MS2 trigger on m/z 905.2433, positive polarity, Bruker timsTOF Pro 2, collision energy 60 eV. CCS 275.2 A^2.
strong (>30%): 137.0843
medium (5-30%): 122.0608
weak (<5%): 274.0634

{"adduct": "[2M+H]+", "formula": "C21H25ClN2O5S", "groups": "amide, alcohol, methoxy, aniline nitrogen, sulfonamide, benzene ring, piperidine", "smiles": "c1cccc(N(C)S(=O)(=O)c2ccc(Cl)c(C(=O)N3CCCC(CO)C3)c2)c1OC", "name": "4-chloro-3-[3-(hydroxymethyl)piperidine-1-carbonyl]-N-(2-methoxyphenyl)-N-methylbenzene-1-sulfonamide"}
